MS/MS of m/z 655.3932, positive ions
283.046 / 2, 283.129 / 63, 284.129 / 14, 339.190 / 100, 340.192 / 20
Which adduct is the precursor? [2M+Na]+
Neutral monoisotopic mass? 316.2012
Identify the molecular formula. C16H24N6O
Write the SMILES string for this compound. CC(C)c1nnc(NC(=O)c2cc(C3CC3)n(C(C)(C)C)n2)[nH]1
Which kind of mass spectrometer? Bruker timsTOF Pro 2
Collision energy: 60 eV
CCS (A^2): 281.6
